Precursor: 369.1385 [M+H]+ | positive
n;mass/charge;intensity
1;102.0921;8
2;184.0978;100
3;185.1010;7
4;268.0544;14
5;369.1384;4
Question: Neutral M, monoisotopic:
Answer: 368.1303
Question: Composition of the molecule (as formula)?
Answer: C18H22ClFN2O3
Question: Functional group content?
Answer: amide, alcohol, benzene ring, piperidine, aryl fluoride, aryl chloride
Question: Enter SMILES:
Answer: O=C(CCC(=O)N1CCC(O)CC1)NC1CC1c1c(F)cccc1Cl
Question: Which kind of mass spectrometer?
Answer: Bruker timsTOF Pro 2
Question: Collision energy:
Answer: 20 eV
Question: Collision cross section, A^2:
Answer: 193.5
